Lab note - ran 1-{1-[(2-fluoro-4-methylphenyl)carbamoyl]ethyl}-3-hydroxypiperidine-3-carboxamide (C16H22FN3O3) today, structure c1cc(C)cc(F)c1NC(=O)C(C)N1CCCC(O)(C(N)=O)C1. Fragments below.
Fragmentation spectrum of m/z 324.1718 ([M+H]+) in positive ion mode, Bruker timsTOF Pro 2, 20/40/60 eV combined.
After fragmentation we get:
strong (>30%): 126.0919 [C7H12NO+] 171.1134 [C8H15N2O2+]
medium (5-30%): 153.1028 324.1725 [C16H23FN3O3+]
weak (<5%): 98.0969 [C6H12N+] 110.0969 [C7H12N+]
CCS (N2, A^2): 178.5
